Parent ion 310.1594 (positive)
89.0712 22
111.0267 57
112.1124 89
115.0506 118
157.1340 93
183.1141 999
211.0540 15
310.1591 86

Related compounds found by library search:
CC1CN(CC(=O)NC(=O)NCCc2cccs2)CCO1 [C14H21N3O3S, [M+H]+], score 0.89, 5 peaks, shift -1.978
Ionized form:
[M+H]+
Which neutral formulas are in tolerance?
C15H23N3O2S (+3.3 ppm), C11H23N3O7 (-4.8 ppm), C10H24ClN7S (+6.1 ppm); 27 CHNOPSFCl formulas within 10 ppm
Which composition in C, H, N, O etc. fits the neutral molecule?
C15H23N3O2S
Proposed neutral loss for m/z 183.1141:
C6H9NS
Rings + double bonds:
6
What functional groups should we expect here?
amide; imide; tertiary amine; urea; thiophene
Propose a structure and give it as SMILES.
CN(CC(=O)NC(=O)NCCc1cccs1)C1CCCC1
Structure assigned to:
1-{2-[cyclopentyl(methyl)amino]acetyl}-3-[2-(thiophen-2-yl)ethyl]urea
MS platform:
Bruker timsTOF Pro 2
CE:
20/40/60 eV combined
Collision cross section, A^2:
175.7
